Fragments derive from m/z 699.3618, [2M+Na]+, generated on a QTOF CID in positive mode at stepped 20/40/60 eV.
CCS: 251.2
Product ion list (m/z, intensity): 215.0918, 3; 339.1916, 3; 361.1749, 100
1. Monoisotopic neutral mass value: 338.1855
2. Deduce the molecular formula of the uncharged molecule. C18H22N6O
3. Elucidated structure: CCc1nc2n(n1)CCCC2NC(=O)NC(C)c1cccc(C#N)c1
